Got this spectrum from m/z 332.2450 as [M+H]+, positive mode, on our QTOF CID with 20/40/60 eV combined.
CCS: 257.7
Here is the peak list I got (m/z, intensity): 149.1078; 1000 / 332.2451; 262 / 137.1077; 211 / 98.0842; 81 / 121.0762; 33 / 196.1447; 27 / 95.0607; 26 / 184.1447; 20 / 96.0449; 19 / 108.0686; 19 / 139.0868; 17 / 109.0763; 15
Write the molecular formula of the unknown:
C18H29N5O
What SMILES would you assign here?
C1CC(N2CCN(Cc3c(C)nc4n3CCCC4)CC2)C(=O)N1C
